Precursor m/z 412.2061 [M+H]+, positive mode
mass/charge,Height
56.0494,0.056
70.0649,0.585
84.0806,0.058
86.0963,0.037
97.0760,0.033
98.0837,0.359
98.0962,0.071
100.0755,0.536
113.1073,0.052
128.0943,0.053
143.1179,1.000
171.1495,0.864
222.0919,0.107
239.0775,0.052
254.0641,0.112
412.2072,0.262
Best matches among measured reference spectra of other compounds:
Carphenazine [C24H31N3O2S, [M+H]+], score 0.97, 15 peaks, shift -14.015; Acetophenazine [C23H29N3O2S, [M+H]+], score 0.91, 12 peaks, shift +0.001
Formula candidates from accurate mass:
C20H30FN3O3S (-0.9 ppm), C17H28F3N3O5 (+1.7 ppm), C23H29N3O2S (+1.9 ppm), C13H27F2N9O2S (+2.9 ppm); 42 CHNOPSFCl formulas within 5 ppm
Assigned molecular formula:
C23H29N3O2S
Annotate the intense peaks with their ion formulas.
171.1495 C9H19N2O+, 143.1179 C7H15N2O+, 70.0649 C4H8N+
What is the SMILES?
N1(CCCN2c3ccccc3Sc3ccc(C(C)=O)cc32)CCN(CCO)CC1
Assigned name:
Acetophenazine
Which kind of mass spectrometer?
Orbitrap ID-X
Collision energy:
merged NCE 20/45/60
